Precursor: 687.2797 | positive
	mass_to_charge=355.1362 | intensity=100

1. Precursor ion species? [2M+Na]+
2. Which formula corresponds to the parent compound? C14H19F3N4O2
3. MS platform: Bruker timsTOF Pro 2
4. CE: 20/40/60 eV combined
5. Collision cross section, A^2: 253.8
